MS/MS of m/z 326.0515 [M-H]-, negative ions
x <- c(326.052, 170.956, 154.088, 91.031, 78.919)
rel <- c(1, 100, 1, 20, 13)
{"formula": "C13H18BrN3O2", "fragments": "170.956 C5H4BrN2-, 91.031 C5H3N2-, 78.919 Br-", "smiles": "O=C(NCC1(O)CCCCC1)Nc1ccncc1Br", "instrument": "Bruker timsTOF Pro 2", "collision_energy": "20/40/60 eV combined", "ccs": "169.6"}
